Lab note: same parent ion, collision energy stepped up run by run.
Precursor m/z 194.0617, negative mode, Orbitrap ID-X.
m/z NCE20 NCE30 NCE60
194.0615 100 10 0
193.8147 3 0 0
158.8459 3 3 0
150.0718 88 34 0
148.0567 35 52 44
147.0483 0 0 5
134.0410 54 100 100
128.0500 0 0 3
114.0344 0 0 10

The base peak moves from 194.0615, C10H9FNO2-, at the lowest energy to 134.0410, C8H5FN-, at the highest.
- Ionization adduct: [M-H]-
- Annotated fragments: 150.0718 C9H9FN-; 148.0567 C9H7FN-; 134.0410 C8H5FN-
- Composition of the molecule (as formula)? C10H10FNO2
- Which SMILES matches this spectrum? O=C(O)C1CNc2ccc(F)cc2C1
- What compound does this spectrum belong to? 6-fluoro-1,2,3,4-tetrahydroquinoline-3-carboxylic acid
